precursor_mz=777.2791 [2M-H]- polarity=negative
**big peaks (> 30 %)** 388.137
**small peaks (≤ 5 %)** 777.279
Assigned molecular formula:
C21H21F2NO4
Which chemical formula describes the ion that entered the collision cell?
C42H41F4N2O8-
What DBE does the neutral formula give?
11
Instrument:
Bruker timsTOF Pro 2
Energy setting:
20 eV
CCS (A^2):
265.1
